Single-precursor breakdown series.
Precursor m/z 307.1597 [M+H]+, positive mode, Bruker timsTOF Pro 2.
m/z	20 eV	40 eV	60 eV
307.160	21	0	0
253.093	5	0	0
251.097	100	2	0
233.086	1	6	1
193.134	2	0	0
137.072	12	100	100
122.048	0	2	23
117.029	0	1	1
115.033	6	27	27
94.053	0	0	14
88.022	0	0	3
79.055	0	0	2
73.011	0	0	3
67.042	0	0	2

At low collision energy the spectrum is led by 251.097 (C11H15N4OS+); at high energy, 137.072 (C7H9N2O+) takes over.
fragments	251.097 C11H15N4OS+, 137.072 C7H9N2O+, 115.033 C4H7N2S+
formula	C15H22N4OS
smiles	Cc1csc(NC(=O)c2cc(C(C)C)n(C(C)(C)C)n2)n1
